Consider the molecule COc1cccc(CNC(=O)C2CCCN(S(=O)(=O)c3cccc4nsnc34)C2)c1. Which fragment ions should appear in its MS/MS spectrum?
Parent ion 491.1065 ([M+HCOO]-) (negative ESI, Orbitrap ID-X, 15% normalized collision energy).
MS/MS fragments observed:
44.9977(999)
198.9633(112)
247.1447(22)
445.1006(204)
491.1061(29)
